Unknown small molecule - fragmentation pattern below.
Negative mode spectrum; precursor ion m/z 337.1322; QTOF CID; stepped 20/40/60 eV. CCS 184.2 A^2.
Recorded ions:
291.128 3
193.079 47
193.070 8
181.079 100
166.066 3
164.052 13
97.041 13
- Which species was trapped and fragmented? [M+HCOO]-
- Neutral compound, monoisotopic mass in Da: 292.1336
- What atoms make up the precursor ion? C15H18FN4O4-
- Formula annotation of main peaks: 193.079 C10H10FN2O-; 181.079 C9H10FN2O-; 164.052 C9H7FNO-; 97.041 C4H5N2O-
- The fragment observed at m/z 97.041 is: C4H5N2O-
- Which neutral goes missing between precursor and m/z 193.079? C5H8N2O3
- Which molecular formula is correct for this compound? C14H17FN4O2
- Degree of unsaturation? 8
- What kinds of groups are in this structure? urea; benzene ring; aryl fluoride
- Deduced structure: Cc1noc(CCNC(=O)NC(C)c2ccc(F)cc2)n1
- Known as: 1-[1-(4-fluorophenyl)ethyl]-3-[2-(3-methyl-1,2,4-oxadiazol-5-yl)ethyl]urea
